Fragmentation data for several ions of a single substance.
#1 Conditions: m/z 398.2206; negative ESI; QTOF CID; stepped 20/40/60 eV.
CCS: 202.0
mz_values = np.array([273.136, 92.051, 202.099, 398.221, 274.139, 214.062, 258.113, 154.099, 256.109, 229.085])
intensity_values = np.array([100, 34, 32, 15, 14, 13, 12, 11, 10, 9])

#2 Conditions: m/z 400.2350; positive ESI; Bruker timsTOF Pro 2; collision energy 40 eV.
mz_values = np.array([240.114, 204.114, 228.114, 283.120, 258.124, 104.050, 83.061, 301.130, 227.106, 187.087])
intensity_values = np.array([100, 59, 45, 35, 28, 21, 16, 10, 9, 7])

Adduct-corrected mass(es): 399.2279 from 398.2206 as [M-H]-, 399.2277 from 400.2350 as [M+H]+.
Formula	C21H29N5O3
Fragments	from the [M-H]- precursor, 273.136 C14H17N4O2-, 214.062 C11H8N3O2-, 202.099 C11H12N3O-, 154.099 C7H12N3O-, 92.051 C6H6N-
Smiles	Cc1c(NC(=O)CCNC(=O)NC2CCCCC2)c(=O)n(-c2ccccc2)n1C
